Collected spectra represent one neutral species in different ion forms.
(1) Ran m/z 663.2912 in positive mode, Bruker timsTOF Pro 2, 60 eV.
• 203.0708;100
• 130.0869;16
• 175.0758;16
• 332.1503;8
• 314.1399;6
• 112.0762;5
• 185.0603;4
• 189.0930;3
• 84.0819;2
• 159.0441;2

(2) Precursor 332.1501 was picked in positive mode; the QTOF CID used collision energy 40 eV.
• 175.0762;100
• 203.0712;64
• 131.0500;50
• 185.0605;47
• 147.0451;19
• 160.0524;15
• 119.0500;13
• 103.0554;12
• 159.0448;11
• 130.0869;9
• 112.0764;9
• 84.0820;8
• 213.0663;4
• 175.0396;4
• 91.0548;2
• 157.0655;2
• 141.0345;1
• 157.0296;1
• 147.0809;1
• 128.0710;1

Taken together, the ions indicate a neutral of 331.1420 from 663.2912 as [2M+H]+, 331.1428 from 332.1501 as [M+H]+.
1. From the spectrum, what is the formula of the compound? C18H21NO5
2. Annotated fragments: from the [M+H]+ precursor, 203.0712 C12H11O3+; 185.0605 C12H9O2+; 175.0762 C11H11O2+; 147.0451 C9H7O2+; 131.0500 C9H7O+
3. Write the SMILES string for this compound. O=C(O)C1CCCN(C(=O)C2CC2c2ccc3c(c2)OCCO3)C1
